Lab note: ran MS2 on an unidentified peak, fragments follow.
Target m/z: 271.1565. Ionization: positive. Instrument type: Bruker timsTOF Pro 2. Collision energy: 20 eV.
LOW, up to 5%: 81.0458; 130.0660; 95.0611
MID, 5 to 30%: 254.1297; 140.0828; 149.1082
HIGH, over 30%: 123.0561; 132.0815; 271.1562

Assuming [M+H]+, what neutral mass results? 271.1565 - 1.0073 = 270.1492 Da.
Formula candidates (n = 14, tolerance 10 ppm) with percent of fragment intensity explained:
C12H19FN4O2 +0.1 ppm, 84%
C15H18N4O +4.3 ppm, 98%
C12H22N4OS -8.2 ppm, 84%
With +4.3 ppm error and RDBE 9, C15H18N4O fits the fragments better than the alternatives.
Explained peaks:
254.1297 C15H16N3O+, loss of ammonia (H3N)
149.1082 C9H13N2+, loss of C6H6N2O
140.0828 C6H10N3O+, loss of C9H9N
132.0815 C9H10N+, loss of C6H9N3O
123.0561 C6H7N2O+, loss of C9H12N2
Proposed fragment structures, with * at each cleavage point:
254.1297 *C1CN(C(=O)CCc2ncc[nH]2)Cc2ccccc21
149.1082 *N1Cc2ccccc2C(N)C1
140.0828 *N(*)C(=O)CCc1ncc[nH]1
123.0561 *C(=O)CCc1ncc[nH]1
Compound: c1cccc2c1C(N)CN(C(=O)CCc1ncc[nH]1)C2; Formula: C15H18N4O
